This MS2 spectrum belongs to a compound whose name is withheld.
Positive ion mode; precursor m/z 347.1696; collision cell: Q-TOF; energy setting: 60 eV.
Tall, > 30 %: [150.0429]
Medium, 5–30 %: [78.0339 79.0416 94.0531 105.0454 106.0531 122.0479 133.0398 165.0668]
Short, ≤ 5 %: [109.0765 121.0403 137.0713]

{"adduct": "[M+H]+", "formula": "C15H21F3N4O2", "smiles": "C(=O)(Nc1cc(C)cnc1OC)N1CCN(C(C)C(F)(F)F)CC1"}
